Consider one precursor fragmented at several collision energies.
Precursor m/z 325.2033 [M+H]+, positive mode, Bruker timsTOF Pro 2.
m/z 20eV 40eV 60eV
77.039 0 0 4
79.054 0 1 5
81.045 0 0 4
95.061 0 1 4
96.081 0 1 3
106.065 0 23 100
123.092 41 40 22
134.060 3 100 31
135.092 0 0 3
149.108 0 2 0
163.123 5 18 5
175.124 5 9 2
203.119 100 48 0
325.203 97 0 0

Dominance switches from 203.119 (C12H15N2O+) to 106.065 (C7H8N+) across the collision energy range.
1. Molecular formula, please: C19H24N4O
2. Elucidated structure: n1c(C2CCCN2Cc2ccc(C(N)=O)cc2)[nH]c2c1CCCC2
